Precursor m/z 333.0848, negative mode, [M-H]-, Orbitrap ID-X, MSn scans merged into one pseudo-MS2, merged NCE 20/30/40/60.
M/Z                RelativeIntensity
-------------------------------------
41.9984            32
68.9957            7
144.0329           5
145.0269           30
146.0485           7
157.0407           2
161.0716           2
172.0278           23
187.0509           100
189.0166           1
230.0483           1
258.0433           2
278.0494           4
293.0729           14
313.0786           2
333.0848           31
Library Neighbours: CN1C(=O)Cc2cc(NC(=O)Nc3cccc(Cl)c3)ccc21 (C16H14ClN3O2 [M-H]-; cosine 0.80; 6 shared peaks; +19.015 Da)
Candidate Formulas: C17H13F3N2O2 (-2.5 ppm), C12H19N2O7P (-2.7 ppm), C14H22O5S2 (+3.6 ppm), C10H18F3N2O5P (+4.6 ppm); 47 CHNOPSFCl formulas within 5 ppm
Formula: C17H13F3N2O2
Fragments: 187.0509 C10H7N2O2-; 145.0269 C7H4F3-; 41.9984 CNO-
Smiles: C1(=O)Cc2cc(NC(=O)c3ccccc3C(F)(F)F)ccc2N1C
